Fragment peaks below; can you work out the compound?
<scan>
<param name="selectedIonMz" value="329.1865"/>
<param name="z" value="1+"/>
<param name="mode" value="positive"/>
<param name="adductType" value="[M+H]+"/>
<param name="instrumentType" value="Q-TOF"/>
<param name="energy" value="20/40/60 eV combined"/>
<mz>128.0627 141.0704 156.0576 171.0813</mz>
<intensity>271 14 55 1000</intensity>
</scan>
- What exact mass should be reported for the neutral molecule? 328.1787
- Which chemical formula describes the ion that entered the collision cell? C19H25N2O3+
- Dominant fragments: 171.0813 C12H11O+; 156.0576 C11H8O+; 128.0627 C10H8+
- The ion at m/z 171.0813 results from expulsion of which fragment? C7H14N2O2
- What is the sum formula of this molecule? C19H24N2O3
- Structure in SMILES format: c1cc2cc(CN3CCCC3(COC)C(N)=O)ccc2cc1OC
- Identified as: 2-(methoxymethyl)-1-[(6-methoxynaphthalen-2-yl)methyl]pyrrolidine-2-carboxamide
